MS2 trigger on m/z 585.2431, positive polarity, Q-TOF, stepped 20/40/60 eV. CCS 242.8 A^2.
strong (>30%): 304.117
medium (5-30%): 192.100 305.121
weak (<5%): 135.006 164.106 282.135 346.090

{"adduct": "[2M+Na]+", "formula": "C14H19NO5", "smiles": "CCOC1CC(NC(=O)c2ccco2)(C(=O)O)C1(C)C"}
